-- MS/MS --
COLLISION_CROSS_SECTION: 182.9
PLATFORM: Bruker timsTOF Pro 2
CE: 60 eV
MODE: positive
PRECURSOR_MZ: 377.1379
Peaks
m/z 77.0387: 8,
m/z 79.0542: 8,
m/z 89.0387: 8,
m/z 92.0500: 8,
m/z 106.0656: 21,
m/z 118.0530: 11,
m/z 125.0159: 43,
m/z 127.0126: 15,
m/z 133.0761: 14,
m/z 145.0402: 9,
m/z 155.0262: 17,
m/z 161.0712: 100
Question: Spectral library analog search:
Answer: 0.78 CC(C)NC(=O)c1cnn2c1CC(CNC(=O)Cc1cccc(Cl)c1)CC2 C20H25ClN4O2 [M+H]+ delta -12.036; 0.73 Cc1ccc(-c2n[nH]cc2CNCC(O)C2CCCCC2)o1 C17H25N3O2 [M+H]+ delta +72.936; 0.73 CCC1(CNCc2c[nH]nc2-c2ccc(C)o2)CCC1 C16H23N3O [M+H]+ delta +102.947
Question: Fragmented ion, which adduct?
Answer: [M+H]+
Question: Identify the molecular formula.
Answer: C18H21ClN4O3
Question: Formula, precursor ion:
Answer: C18H22ClN4O3+
Question: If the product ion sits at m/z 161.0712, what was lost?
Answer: C9H13ClN2O2
Question: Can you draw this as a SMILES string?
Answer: COc1cccc(Cl)c1CC(=O)NCC1CCn2ncc(C(N)=O)c2C1
Question: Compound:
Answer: 5-{[2-(2-chloro-6-methoxyphenyl)acetamido]methyl}-4H,5H,6H,7H-pyrazolo[1,5-a]pyridine-3-carboxamide
